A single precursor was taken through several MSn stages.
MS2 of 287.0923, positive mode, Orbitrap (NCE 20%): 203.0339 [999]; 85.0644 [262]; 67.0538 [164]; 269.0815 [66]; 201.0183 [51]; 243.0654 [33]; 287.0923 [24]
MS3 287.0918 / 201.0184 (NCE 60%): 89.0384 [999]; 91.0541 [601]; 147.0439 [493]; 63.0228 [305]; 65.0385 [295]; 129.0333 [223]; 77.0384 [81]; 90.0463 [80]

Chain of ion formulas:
C16H15O5+, minus C5H10O gives C11H5O4+
Question: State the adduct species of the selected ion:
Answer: [M+H-H2O]+
Question: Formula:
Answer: C16H16O6
Question: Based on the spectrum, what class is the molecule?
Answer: Coumarins and derivatives / Furanocoumarins
Question: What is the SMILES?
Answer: CC(C)(O)C(O)COc1c2occc2cc2ccc(=O)oc12
Question: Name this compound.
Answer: Heraclenol
Question: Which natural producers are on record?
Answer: Skimmia laureola, Rhadinothamnus rudis, Metrodorea flavida, Decatropis bicolor, among others
